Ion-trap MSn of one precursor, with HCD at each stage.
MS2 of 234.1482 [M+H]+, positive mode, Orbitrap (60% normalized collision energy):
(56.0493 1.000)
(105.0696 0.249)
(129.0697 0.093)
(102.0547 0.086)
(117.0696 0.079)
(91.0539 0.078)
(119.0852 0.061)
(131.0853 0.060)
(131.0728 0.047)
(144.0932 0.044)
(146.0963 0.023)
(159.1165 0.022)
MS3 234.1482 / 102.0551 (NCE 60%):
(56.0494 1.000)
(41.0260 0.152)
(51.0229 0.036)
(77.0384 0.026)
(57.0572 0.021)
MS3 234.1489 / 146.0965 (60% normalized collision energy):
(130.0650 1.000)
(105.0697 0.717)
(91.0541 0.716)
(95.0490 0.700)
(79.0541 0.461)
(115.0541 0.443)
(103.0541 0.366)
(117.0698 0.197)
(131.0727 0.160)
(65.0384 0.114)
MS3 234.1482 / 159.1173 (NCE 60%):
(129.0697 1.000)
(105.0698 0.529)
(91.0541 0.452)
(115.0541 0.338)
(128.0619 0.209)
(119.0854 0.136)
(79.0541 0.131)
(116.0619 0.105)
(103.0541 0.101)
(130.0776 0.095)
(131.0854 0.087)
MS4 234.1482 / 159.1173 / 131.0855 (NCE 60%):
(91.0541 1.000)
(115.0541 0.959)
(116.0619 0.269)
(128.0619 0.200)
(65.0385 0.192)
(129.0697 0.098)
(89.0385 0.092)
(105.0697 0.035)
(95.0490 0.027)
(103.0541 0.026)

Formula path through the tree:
C14H20NO2+, minus C10H12 gives C4H8NO2+
C14H20NO2+, minus C4H8O2 gives C10H12N+
C14H20NO2+, minus C2H5NO2 gives C12H15+, minus C2H4 gives C10H11+
1. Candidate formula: C14H19NO2
2. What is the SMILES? c1cccc(C2CC(C)N(CC(=O)O)C2)c1C
